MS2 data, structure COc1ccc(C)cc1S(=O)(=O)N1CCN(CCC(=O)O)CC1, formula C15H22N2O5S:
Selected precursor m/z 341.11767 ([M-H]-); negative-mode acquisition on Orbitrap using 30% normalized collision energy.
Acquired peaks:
63.96198=0.036[O2S-] 64.96976=0.039[HO2S-] 71.01332=0.052[C3H3O2-] 122.03691=0.020 149.03851=0.031[C4H9N2O2S-] 171.01154=0.033[C7H7O3S-] 185.02713=0.026[C8H9O3S-] 200.03816=0.024[C8H10NO3S-] 237.06957=0.165[C11H13N2O2S-] 255.08029=1.000[C11H15N2O3S-] 269.09582=0.367[C12H17N2O3S-] 341.11713=0.058[C15H21N2O5S-]
